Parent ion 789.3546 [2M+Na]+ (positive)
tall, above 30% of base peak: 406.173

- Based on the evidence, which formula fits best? C19H24F3N3O2
- Instrument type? Bruker timsTOF Pro 2
- Energy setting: stepped 20/40/60 eV
- CCS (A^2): 267.4
